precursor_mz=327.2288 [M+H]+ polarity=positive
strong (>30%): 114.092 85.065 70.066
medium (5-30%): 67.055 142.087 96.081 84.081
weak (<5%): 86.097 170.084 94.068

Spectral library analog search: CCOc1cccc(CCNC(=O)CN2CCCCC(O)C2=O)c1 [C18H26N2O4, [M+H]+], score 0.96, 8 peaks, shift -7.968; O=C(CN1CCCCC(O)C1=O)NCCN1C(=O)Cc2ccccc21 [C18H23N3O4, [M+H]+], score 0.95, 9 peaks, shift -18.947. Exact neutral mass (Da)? 326.2206. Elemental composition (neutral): C17H30N2O4. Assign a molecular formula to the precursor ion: C17H31N2O4+. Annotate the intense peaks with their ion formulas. 114.092 C6H12NO+; 85.065 C5H9O+; 70.066 C4H8N+. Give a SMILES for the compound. COC1CCC(CCNC(=O)CN2CCCCC(O)C2=O)CC1. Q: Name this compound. 2-(3-hydroxy-2-oxoazepan-1-yl)-N-[2-(4-methoxycyclohexyl)ethyl]acetamide. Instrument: Bruker timsTOF Pro 2. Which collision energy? 60 eV. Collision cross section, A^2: 172.9.
